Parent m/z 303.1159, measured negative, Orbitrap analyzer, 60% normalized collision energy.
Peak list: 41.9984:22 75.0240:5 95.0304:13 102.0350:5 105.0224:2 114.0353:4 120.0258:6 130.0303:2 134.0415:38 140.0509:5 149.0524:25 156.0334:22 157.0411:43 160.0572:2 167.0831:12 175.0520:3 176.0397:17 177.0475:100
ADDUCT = [M-H]-
FORMULA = C16H17FN2O3
RDBE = 9
SMILES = c1(-c2coc(NC(=O)C3CCOC(C)C3)n2)ccccc1F
